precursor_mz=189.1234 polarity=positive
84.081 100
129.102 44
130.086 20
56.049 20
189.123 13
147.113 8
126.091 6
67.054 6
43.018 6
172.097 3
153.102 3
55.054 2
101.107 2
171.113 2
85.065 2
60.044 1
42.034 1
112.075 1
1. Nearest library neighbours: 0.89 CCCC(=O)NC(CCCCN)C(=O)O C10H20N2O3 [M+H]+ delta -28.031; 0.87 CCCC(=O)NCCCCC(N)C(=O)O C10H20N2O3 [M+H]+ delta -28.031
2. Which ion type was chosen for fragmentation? [M+H]+
3. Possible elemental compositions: C8H16N2O3 (+0.2 ppm)
4. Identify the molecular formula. C8H16N2O3
5. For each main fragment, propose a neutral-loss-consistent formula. 130.086 C6H12NO2+; 129.102 C6H13N2O+; 84.081 C5H10N+
6. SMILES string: CC(=O)NC(CCCCN)C(=O)O
7. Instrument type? Orbitrap ID-X, MSn scans merged into one pseudo-MS2
8. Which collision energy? NCE 20/30/40/60 merged
